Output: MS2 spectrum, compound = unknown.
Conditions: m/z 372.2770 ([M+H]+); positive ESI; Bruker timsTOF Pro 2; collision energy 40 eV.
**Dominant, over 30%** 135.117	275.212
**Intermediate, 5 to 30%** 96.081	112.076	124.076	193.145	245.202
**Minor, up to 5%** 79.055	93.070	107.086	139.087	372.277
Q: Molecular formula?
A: C21H33N5O
Q: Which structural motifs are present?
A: amide, tertiary amine, pyrrolidine
Q: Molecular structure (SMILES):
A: Cc1nc(C)n(CC2CCCN2CC(=O)NC2C3CC4CC(C3)CC2C4)n1
